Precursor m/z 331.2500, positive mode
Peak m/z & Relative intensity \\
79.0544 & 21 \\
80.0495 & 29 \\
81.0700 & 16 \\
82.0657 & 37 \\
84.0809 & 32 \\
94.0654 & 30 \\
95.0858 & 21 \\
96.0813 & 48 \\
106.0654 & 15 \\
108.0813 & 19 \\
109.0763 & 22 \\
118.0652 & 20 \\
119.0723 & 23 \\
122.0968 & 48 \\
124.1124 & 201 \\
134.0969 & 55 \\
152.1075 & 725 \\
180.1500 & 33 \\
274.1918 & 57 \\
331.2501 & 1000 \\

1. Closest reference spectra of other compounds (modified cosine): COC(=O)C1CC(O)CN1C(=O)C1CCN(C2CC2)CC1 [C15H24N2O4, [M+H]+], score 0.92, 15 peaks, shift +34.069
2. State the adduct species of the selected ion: [M+H]+
3. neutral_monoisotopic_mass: 330.2420
4. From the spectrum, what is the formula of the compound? C19H30N4O
5. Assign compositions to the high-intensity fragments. 274.1918 C16H24N3O+; 152.1075 C9H14NO+; 134.0969 C9H12N+; 124.1124 C8H14N+; 96.0813 C6H10N+
6. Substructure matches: amide, tertiary amine, piperidine, pyrazole
7. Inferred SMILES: CCn1cc(C2CCN(C(=O)C3CCN(C4CC4)CC3)CC2)cn1
8. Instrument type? Bruker timsTOF Pro 2
9. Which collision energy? 20/40/60 eV combined
10. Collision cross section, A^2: 188.6
